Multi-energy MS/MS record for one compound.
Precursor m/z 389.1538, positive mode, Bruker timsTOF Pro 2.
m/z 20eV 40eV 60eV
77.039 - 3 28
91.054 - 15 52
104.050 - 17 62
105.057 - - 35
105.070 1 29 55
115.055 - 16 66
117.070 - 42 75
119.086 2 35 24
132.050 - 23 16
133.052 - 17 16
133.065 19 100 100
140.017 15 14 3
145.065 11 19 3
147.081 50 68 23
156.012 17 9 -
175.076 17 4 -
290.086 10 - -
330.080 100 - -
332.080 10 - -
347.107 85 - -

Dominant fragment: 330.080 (C17H16NO4S+) at low energy, 133.065 (C9H9O+) at high energy.
Q: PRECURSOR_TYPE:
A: [M+H]+
Q: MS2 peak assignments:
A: 347.107 C17H19N2O4S+, 330.080 C17H16NO4S+, 290.086 C15H16NO3S+, 175.076 C11H11O2+, 156.012 C6H6NO2S+, 147.081 C10H11O+, 145.065 C10H9O+, 140.017 C6H6NOS+
Q: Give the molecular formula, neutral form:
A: C20H24N2O4S
Q: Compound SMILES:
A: CC(C)NS(=O)(=O)c1ccc(NC(=O)COc2ccc3c(c2)CCC3)cc1
